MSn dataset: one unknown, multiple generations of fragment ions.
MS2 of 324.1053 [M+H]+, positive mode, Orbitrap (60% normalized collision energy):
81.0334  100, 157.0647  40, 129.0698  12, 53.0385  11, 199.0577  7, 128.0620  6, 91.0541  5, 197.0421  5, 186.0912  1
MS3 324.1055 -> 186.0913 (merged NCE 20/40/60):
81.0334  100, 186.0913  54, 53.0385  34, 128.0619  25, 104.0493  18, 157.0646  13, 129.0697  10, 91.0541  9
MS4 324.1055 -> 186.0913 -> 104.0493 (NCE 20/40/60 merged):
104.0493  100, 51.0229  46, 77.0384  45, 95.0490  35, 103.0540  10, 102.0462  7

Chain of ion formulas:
C19H18NO2S+ -(C7H6OS)-> C12H12NO+ -(C5H6O)-> C7H6N+
formula	C19H17NO2S
smiles	c1ccccc1C(Sc1ccccc1)C(=O)NCc1ccco1
